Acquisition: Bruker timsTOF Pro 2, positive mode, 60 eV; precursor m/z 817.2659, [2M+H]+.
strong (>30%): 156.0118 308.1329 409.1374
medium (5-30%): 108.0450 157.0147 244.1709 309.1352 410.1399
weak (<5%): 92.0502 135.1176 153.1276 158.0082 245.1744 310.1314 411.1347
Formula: C18H24N4O3S2
Fragments: 244.1709 C16H22NO+, 156.0118 C6H6NO2S+, 135.1176 C10H15+, 92.0502 C6H6N+
Smiles: CC(CC(=O)Nc1ccc(S(=O)(=O)Nc2nncs2)cc1)C1CCCCC1
Name: 3-cyclohexyl-N-{4-[(1,3,4-thiadiazol-2-yl)sulfamoyl]phenyl}butanamide
